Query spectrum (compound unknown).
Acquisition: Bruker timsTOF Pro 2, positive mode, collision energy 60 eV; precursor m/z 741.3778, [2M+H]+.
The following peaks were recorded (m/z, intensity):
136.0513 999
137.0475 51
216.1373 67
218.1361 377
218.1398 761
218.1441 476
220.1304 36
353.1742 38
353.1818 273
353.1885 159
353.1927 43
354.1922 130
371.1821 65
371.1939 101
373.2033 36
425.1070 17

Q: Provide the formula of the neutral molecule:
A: C17H22N8O2
Q: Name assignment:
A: 5-(methylamino)-N-{2-[5-(methylamino)pyrazine-2-amido]cyclopentyl}pyrazine-2-carboxamide
Q: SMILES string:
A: CNc1cnc(C(=O)NC2CCCC2NC(=O)c2cnc(NC)cn2)cn1
